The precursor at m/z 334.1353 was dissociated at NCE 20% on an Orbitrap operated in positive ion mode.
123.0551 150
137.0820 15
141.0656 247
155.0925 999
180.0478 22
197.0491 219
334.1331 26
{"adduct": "[M+NH4]+", "neutral_mass": "316.1012", "formula": "C14H21ClN2O2S"}
